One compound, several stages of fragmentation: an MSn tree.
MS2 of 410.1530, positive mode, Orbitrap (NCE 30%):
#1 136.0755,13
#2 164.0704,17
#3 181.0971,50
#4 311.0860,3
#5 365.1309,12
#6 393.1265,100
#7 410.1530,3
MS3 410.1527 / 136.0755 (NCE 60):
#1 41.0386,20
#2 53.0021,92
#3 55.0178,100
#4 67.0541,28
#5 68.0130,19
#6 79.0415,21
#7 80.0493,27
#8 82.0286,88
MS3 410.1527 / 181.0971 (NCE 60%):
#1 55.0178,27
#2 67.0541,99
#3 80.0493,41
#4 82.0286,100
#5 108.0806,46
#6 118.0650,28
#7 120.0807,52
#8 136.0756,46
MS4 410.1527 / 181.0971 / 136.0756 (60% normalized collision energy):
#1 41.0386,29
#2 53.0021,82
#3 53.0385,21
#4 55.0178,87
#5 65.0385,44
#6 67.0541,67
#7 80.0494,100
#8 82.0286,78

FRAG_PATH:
C22H24N3O3S+, minus C14H14N2O2S gives C8H10NO+
C22H24N3O3S+, minus C13H11NOS gives C9H13N2O2+, minus CH3NO gives C8H10NO+
1. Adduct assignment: [M+H]+
2. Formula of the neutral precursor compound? C22H23N3O3S
3. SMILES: N1(C2CC(=O)N(c3ccccc3Sc3ccccc3)C2=O)CCC(C(N)=O)CC1
